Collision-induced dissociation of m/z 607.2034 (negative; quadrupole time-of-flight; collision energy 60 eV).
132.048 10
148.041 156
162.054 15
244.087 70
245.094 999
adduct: [2M-H]-
formula: C15H16N2O5
groups: carboxylic acid; amide; benzene ring
smiles: c1(OCC(=O)O)ccc(NC(=O)c2oc(C)nc2C)c(C)c1
